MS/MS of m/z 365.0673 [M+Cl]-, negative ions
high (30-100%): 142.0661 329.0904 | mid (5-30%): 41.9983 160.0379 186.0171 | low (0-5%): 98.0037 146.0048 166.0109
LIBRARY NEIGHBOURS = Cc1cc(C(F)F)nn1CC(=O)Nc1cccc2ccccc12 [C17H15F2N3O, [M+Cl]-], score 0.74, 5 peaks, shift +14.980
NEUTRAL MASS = 330.0980
CANDIDATE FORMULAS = C18H13F3N2O (-0.3 ppm), C9H20Cl2N6O3 (+1.5 ppm), C14H25Cl2FOS (-2.5 ppm), C14H20FN2O2PS (+3.6 ppm), C14H15N6O2P (-4.6 ppm); 35 CHNOPSFCl formulas within 5 ppm
FORMULA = C18H13F3N2O
PRECURSOR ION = C18H13ClF3N2O-
NEUTRAL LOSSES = ClH (hydrogen chloride) to 329.0904
SMILES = Cc1nc2ccccc2cc1C(=O)Nc1ccc(C(F)(F)F)cc1
NAME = 2-methyl-N-[4-(trifluoromethyl)phenyl]-3-quinolinecarboxamide
INSTRUMENT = Orbitrap ID-X, MSn scans merged into one pseudo-MS2
COLLISION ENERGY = stepped or merged NCE 15/20/40/60
